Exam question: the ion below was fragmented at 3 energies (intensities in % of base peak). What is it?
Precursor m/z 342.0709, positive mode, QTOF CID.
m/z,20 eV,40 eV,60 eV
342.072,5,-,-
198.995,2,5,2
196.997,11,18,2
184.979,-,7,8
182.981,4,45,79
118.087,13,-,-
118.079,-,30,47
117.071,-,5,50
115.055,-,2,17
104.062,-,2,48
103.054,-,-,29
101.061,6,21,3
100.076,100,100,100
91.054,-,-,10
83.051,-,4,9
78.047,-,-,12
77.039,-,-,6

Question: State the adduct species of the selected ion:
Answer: [M+H]+
Question: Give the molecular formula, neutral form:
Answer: C15H20BrNO3
Question: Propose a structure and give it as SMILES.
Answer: Cc1cc(CCC(=O)NC(C)CCC(=O)O)ccc1Br
